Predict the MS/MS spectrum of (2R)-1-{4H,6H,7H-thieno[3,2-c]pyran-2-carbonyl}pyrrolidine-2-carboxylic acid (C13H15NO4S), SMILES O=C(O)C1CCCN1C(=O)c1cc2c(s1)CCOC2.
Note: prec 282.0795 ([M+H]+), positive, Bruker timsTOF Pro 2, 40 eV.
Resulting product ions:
```text
(137.0058; 100)
(167.0162; 74)
(109.0107; 19)
(139.0016; 6)
(70.0651; 3)
```
